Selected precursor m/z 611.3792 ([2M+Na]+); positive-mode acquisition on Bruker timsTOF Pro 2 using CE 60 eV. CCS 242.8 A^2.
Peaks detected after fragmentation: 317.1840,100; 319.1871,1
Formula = C16H26N2O3
